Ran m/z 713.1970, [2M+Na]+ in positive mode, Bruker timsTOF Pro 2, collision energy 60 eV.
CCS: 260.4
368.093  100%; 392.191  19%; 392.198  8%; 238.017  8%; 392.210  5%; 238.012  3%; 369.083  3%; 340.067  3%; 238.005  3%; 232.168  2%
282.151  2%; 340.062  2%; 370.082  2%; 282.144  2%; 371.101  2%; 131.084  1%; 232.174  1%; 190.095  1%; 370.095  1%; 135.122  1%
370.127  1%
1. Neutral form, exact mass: 345.1035
2. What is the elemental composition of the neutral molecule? C18H19NO4S
3. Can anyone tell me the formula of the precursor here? C36H38N2NaO8S2+
4. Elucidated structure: O=C(CS(=O)(=O)c1ccc(O)cc1)NC1(c2ccccc2)CCC1
